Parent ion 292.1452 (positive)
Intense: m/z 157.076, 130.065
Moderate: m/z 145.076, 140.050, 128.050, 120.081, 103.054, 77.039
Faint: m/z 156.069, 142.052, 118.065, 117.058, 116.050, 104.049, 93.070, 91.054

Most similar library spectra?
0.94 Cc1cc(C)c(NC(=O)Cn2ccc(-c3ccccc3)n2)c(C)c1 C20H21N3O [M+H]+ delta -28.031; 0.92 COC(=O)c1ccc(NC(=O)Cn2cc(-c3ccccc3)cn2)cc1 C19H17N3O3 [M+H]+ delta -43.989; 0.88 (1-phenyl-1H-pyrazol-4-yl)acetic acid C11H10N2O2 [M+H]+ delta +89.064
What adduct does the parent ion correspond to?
[M+H]+
Molecule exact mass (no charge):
291.1372
Identify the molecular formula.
C18H17N3O
Peak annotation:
157.076 C10H9N2+; 130.065 C9H8N+; 120.081 C8H10N+
Structure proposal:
Cc1ccccc1NC(=O)Cn1cc(-c2ccccc2)cn1
Compound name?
N-(2-methylphenyl)-2-(4-phenyl-1H-pyrazol-1-yl)acetamide
Instrument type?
Bruker timsTOF Pro 2
Energy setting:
40 eV
CCS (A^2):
172.1
